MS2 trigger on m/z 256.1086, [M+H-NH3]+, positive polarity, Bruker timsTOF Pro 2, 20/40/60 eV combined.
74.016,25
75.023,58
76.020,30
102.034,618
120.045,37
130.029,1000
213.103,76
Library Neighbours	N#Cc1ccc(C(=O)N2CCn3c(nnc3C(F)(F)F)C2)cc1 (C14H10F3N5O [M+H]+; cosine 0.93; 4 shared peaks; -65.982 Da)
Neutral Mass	272.1273
Candidate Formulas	C14H16N4O2 (+2.0 ppm), C9H17ClN8 (+5.2 ppm), C13H20O6 (+6.9 ppm), C9H22FN2O4P (-8.3 ppm), C7H21FN6S2 (+9.4 ppm); 19 CHNOPSFCl formulas within 10 ppm
Formula	C14H16N4O2
Smiles	NCC1CCCN1C(=O)c1ccc(-c2ncon2)cc1
